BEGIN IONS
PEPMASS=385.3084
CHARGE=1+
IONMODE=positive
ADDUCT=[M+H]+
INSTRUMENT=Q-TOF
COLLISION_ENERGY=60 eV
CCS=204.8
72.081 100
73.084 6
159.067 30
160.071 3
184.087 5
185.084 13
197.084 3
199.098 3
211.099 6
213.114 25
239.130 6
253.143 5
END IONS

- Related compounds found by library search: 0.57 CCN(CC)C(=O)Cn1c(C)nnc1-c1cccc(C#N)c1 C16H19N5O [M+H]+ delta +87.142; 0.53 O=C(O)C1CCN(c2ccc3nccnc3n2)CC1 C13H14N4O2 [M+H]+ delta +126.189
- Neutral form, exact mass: 384.3001
- Formula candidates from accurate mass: C22H36N6 (+2.5 ppm), C19H40N6S (-6.2 ppm), C23H41FO3 (-7.4 ppm), C22H41FN2S (+9.6 ppm); 11 CHNOPSFCl formulas within 10 ppm
- Formula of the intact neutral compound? C22H36N6
- What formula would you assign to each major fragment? 239.130 C14H15N4+; 213.114 C12H13N4+; 185.084 C10H9N4+; 159.067 C8H7N4+; 72.081 C4H10N+
- Structural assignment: CCN(C)CC1CCN(c2ccc(C#N)c(N3CCC(CN(C)CC)C3)n2)C1
